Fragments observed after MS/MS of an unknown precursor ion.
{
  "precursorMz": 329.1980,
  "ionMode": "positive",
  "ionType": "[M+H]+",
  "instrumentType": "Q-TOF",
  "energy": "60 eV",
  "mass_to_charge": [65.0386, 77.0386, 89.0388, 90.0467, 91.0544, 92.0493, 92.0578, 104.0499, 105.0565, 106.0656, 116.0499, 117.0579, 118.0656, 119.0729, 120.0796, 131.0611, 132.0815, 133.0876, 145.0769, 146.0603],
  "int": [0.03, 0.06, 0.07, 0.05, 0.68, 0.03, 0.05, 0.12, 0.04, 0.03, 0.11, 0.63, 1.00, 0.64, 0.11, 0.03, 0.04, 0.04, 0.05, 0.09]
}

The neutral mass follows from [M+H]+ as 329.1980 - 1.0073 = 328.1907 Da.
30 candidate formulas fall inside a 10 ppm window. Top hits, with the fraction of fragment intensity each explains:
C11H24N10S +0.3 ppm, 94%
C18H24N4O2 +2.4 ppm, 95%
C11H21FN10O +7.1 ppm, 95%
C13H22F2N8 -8.6 ppm, 94%
C16H23F3N4 +9.9 ppm, 94%
Tied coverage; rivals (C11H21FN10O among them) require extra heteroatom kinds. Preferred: C18H24N4O2, +2.4 ppm, RDBE 9.
Breaking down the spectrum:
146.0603 C9H8NO+, loss of C9H17N3O
119.0729 C8H9N+, loss of C10H16N3O2
118.0656 C8H8N+, loss of C10H17N3O2
117.0579 C8H7N+, loss of C10H18N3O2
116.0499 C8H6N+, loss of C10H19N3O2
104.0499 C7H6N+, loss of C11H19N3O2
91.0544 C7H7+, loss of C11H18N4O2
Final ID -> C1CC1NC(=O)c1ccc(C)c(NCc2nc(CC(C)C)no2)c1 | C18H24N4O2
